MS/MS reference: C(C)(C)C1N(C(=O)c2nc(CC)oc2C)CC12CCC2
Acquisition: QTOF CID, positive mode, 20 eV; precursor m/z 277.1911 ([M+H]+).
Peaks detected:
138.056|100 <C7H8NO2+>
167.082|89 <C8H11N2O2+>
277.192|45 <C16H25N2O2+>
155.082|35 <C7H11N2O2+>
123.118|35 <C9H15+>
81.070|12 <C6H9+>
181.098|5 <C9H13N2O2+>
